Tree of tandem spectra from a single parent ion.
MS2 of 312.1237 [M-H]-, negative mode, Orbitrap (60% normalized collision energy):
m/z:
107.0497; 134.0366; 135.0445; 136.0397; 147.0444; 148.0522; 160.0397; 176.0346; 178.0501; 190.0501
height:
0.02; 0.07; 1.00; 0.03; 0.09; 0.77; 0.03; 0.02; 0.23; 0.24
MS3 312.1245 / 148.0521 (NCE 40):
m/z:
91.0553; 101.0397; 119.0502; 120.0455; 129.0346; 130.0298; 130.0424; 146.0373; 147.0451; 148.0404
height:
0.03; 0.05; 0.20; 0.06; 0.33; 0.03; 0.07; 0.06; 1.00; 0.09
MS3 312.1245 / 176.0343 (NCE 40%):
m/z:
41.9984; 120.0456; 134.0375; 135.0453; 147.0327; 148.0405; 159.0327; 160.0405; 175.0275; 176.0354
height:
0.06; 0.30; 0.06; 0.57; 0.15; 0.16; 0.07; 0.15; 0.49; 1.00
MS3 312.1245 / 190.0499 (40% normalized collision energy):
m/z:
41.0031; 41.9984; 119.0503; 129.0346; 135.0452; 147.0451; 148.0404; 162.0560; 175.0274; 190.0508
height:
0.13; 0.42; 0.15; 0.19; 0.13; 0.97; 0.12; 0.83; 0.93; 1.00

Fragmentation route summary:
C18H18NO4-, minus C9H10NO2 gives C9H8O2-
C18H18NO4-, minus C9H12O gives C9H6NO3-
C18H18NO4-, minus C8H10O gives C10H8NO3-
formula: C18H19NO4
class: Benzenoids > Phenols
smiles: COc1ccc(CCNC(=O)C=Cc2ccc(O)c(O)c2)cc1
name: N-Caffeoyl O-methyltyramine
